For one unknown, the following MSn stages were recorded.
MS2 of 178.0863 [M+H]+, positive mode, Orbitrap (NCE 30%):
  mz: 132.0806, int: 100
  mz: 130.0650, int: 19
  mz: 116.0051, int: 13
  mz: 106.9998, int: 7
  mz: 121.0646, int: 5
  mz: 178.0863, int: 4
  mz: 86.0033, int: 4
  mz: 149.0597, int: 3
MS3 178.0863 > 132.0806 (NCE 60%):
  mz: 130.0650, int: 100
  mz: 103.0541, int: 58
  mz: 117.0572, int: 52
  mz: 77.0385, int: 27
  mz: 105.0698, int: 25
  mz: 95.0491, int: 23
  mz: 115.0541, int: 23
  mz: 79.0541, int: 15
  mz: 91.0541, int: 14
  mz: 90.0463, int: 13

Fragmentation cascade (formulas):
C10H12NO2+ -(CH2O2)-> C9H10N+
{"formula": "C10H11NO2", "smiles": "O=C(O)C1CNCc2ccccc21"}
